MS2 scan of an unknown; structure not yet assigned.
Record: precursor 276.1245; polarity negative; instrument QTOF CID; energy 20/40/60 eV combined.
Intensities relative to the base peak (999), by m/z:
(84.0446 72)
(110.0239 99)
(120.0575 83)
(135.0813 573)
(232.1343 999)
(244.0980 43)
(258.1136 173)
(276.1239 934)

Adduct [M-H]- -> M = 276.1245 + 1.0073 = 277.1318 Da
My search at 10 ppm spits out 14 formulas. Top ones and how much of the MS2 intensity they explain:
C8H19N7O2S -1.1 ppm, 67%
C15H19NO4 +1.3 ppm, 92%
C12H20FNO5 -2.8 ppm, 92%
C10H20ClN5O2 +4.4 ppm, 49%
Candidate C15H19NO4 preferred (+1.3 ppm, RDBE 7); candidates such as C12H20FNO5 achieve the same coverage only with more heteroatom kinds.
So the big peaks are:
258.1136 C15H16NO3-, loss of water (H2O)
232.1343 C14H18NO2-, loss of carbon dioxide (CO2)
135.0813 C9H11O-, loss of C6H7NO3
120.0575 C8H8O-, loss of C7H10NO3
110.0239 C5H4NO2-, loss of C10H14O2
Answer: C15H19NO4, COc1cc(CCNC(=O)C2CC2C(=O)O)ccc1C
